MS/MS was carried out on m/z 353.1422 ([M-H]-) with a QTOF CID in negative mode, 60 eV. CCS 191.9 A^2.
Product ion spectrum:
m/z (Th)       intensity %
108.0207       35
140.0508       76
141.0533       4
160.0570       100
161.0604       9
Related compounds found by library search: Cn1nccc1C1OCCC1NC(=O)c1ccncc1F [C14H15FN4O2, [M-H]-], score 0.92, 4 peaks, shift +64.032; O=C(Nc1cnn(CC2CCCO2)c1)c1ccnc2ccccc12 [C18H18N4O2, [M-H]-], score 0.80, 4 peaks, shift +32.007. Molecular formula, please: C19H19FN4O2. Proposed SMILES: Cc1cc(C(=O)Nc2cnn(CC3CCCO3)c2)c2ccc(F)cc2n1.
